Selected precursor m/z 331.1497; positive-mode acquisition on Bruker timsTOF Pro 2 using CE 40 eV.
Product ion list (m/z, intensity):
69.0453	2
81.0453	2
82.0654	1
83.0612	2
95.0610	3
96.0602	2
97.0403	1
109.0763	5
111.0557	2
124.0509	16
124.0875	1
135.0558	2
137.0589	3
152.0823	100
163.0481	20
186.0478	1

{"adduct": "[M+H]+", "formula": "C13H17F3N6O", "smiles": "CCc1nn(C)cc1NC(=O)NCc1cc(C(F)(F)F)nn1C"}
